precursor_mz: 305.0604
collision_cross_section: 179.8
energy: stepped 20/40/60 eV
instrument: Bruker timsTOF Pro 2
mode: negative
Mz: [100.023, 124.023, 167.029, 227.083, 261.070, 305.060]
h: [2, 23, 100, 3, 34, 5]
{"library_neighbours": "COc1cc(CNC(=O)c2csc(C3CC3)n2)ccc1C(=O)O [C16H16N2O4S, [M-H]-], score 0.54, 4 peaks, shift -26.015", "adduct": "[M-H]-", "formula": "C14H14N2O4S", "neutral_losses": "CO2 (carbon dioxide) to 261.070", "smiles": "Cc1cc(CNC(=O)c2csc(C3CC3)n2)oc1C(=O)O"}
